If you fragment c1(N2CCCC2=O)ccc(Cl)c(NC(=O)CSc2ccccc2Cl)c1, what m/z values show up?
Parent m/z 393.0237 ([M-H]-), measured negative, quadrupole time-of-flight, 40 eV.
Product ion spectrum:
319.041/3
266.005/3
235.028/5
226.011/4
209.049/34
207.034/6
182.968/7
173.073/3
156.988/3
142.973/100
111.001/3
CCS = 194.4
